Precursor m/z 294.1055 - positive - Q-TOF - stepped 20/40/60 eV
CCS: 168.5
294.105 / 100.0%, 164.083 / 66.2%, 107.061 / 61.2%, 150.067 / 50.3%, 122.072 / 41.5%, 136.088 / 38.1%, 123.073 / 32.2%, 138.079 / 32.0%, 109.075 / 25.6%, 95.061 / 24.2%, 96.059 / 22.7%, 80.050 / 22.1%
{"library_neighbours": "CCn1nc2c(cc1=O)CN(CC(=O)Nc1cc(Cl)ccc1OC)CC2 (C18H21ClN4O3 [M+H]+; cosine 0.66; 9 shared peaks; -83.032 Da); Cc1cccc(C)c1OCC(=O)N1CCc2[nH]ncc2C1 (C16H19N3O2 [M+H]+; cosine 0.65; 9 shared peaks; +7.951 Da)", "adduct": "[M+H]+", "formula": "C14H13F2N3O2", "precursor_ion": "C14H14F2N3O2+", "fragments": "109.075 C6H9N2+; 107.061 C6H7N2+; 95.061 C5H7N2+", "smiles": "O=C(COc1ccc(F)c(F)c1)Nc1n[nH]cc1C1CC1"}
